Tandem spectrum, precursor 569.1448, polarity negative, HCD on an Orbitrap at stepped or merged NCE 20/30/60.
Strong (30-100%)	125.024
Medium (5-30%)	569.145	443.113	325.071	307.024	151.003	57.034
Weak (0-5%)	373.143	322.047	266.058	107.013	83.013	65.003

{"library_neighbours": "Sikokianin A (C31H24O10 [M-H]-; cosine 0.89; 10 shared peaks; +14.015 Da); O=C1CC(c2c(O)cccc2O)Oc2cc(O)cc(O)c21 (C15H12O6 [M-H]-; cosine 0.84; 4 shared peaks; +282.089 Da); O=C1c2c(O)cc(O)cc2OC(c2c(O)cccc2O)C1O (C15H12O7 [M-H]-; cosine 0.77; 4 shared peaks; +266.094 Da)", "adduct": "[M-H]-", "candidate_formulas": "C32H26O10 (-0.9 ppm), C24H24FN8O6P (-3.5 ppm), C19H32Cl2N8O6S (-3.8 ppm), C31H27ClN4O3S (+5.0 ppm); 384 CHNOPSFCl formulas within 5 ppm", "formula": "C32H26O10", "rdbe": "20", "np_class": "Shikimates and Phenylpropanoids > Flavonoids", "smiles": "COc1ccc(C2Oc3cc(O)cc(O)c3C(=O)C2C2C(=O)c3c(O)cc(O)cc3OC2c2ccc(OC)cc2)cc1", "name": "(-)-CHAMAEJASMENIN B"}
